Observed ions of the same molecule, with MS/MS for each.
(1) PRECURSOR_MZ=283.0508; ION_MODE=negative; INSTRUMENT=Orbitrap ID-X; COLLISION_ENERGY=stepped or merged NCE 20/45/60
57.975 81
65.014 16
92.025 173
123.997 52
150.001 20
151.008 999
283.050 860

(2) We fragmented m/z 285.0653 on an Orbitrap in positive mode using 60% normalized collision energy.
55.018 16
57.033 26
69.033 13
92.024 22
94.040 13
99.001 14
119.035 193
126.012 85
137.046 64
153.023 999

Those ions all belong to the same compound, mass 284.0581 from 283.0508 as [M-H]-, 284.0580 from 285.0653 as [M+H]+.
Q: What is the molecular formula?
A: C10H12N4O4S
Q: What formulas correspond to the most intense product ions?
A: from the [M-H]- precursor, 151.008 C5H3N4S-
Q: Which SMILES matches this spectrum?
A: OCC1OC(n2cnc3c(=S)nc[nH]c32)C(O)C1O
